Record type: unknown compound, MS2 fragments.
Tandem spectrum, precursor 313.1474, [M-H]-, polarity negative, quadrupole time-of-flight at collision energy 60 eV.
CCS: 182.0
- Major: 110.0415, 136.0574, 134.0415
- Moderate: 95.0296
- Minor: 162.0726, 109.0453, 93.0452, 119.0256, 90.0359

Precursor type [M-H]-; M(neutral) = 313.1474 + 1.0073 = 314.1547 Da.
Formula: C17H19FN4O, +1.2 ppm, RDBE 10 (one of 35 candidates at 10 ppm).
Top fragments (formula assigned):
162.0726 C10H9FN-, loss of C7H9N3O
136.0574 C8H7FN-, loss of C9H11N3O
134.0415 C8H5FN-, loss of C9H13N3O
110.0415 C6H5FN-, loss of C11H13N3O
95.0296 C6H4F-, loss of C11H14N4O
Fragment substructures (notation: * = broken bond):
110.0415 *Nc1ccc(F)cc1
95.0296 *c1ccc(F)cc1
Formula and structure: C17H19FN4O; O=C(Nc1ccncc1)N1CCC(Nc2ccc(F)cc2)CC1
